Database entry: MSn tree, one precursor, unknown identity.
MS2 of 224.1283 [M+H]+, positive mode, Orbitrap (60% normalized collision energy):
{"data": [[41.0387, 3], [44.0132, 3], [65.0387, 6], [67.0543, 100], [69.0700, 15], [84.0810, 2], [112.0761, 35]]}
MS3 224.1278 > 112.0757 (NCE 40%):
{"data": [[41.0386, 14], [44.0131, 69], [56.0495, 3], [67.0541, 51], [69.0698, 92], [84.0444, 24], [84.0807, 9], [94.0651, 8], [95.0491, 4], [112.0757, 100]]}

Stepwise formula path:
C12H18NO3+ -(C6H8O2)-> C6H10NO+
{"formula": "C12H17NO3", "smiles": "O=C(O)C1CCC(NC(=O)C2CC=CC2)C1"}
